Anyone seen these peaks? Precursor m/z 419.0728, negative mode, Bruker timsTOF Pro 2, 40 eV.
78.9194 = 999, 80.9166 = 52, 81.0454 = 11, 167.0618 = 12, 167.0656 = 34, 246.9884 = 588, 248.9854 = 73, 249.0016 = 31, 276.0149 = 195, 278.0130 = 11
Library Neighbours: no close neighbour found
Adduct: [M-H]-
Neutral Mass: 420.0797
Formula: C18H21BrN4O3
Fragments: 276.0149 C12H11BrN3-, 246.9884 C11H8BrN2-, 78.9194 Br-
Smiles: C(CCC(=O)OC)NC(=O)N1CCc2[nH]cnc2C1c1ccc(Br)cc1
